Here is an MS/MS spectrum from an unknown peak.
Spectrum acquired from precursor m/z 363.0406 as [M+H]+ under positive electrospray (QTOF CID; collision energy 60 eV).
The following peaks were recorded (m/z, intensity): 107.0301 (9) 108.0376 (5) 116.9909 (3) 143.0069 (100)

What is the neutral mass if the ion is [M+H]+? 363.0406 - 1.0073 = 362.0333 Da.
Mass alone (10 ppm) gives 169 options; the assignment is C14H16ClFN2O2S2, error +2.1 ppm, RDBE 7.
Explained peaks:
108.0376 C7H5F+, loss of C7H12ClN2O2S2
107.0301 C7H4F+, loss of C7H13ClN2O2S2
Fragment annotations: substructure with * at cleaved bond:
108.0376 *Cc1cc(*)ccc1F
107.0301 *Cc1cc(*)ccc1F
Correct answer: Cc1cnc(CCN(C)S(=O)(=O)Cc2cc(Cl)ccc2F)s1 with formula C14H16ClFN2O2S2
